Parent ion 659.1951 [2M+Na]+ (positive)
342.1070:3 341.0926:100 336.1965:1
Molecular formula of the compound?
C16H18N2O3S
Calculate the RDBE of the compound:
9
MS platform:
Bruker timsTOF Pro 2
CE:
40 eV
CCS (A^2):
250.4
